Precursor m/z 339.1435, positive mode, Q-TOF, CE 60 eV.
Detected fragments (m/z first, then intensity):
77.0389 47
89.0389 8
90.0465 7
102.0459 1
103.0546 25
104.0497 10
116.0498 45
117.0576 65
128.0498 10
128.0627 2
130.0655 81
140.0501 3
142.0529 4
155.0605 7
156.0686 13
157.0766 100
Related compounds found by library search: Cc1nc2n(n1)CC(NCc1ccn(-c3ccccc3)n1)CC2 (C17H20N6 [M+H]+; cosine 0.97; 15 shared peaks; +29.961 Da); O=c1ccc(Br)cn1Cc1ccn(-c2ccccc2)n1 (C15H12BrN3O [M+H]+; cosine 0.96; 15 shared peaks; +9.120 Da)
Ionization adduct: [M+H]+
Top-ranked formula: C16H17F3N4O
If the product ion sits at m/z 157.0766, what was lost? C6H9F3N2O
What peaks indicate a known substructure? 77.0389 = phenyl
Which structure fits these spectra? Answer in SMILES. NC(=O)C1CN(Cc2ccn(-c3ccccc3)n2)CC1C(F)(F)F
